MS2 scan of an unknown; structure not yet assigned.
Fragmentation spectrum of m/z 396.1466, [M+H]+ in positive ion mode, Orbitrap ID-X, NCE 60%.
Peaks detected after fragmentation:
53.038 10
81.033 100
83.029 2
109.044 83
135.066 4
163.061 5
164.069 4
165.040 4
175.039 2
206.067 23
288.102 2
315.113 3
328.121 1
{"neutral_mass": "395.1394", "precursor_ion": "C20H19FN5O3+", "fragments": "206.067 C8H8N5O2+; 163.061 C7H7N4O+; 109.044 C7H6F+; 81.033 C5H5O+; 53.038 C4H5+", "diagnostic_ions": "109.044 = fluorobenzyl", "formula": "C20H18FN5O3", "rdbe": "14", "groups": "aniline nitrogen; benzene ring; furan; imidazole; pyrimidine; aryl fluoride", "smiles": "Cn1c(=O)n(Cc2ccccc2F)c(=O)c2c1nc1n2CCN1Cc1ccco1"}
